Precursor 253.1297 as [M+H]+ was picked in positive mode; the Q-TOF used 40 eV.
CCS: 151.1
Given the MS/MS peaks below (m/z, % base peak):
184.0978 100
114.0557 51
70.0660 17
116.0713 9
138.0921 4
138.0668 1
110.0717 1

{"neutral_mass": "252.1222", "candidate_formulas": "C11H16N4O3 (+0.7 ppm), C8H17FN4O4 (-3.8 ppm), C10H20O7 (+6.0 ppm), C9H13FN8 (-9.1 ppm); 10 CHNOPSFCl formulas within 10 ppm", "formula": "C11H16N4O3", "fragments": "184.0978 C9H14NO3+, 114.0557 C5H8NO2+, 70.0660 C4H8N+", "smiles": "O=C(O)C1CCCN1C(=O)CCCn1cncn1", "name": "(2R)-1-[4-(1H-1,2,4-triazol-1-yl)butanoyl]pyrrolidine-2-carboxylic acid"}
